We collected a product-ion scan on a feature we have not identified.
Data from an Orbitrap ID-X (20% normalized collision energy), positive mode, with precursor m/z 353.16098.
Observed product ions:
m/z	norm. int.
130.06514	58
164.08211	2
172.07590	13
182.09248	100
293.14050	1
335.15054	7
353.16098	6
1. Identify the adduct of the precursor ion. [M+H]+
2. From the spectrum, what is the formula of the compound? C19H20N4O3
3. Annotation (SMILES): CC1Cn2nc(C(=O)O)cc2CN1C(=O)CCc1c[nH]c2ccccc12
